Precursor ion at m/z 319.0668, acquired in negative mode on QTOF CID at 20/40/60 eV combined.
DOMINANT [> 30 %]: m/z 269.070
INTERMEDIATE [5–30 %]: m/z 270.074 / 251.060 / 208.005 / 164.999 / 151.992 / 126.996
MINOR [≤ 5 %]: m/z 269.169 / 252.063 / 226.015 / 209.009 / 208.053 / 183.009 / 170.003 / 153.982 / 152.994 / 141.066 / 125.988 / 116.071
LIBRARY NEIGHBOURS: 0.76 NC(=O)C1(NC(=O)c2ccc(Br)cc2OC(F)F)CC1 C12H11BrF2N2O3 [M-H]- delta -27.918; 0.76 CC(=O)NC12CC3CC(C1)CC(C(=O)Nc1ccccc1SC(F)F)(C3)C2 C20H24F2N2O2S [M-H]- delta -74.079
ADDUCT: [M-H]-
FORMULA: C13H15ClF2N2O3
RDBE: 6
SMILES: CC(C)C(NC(=O)c1cc(Cl)ccc1OC(F)F)C(N)=O
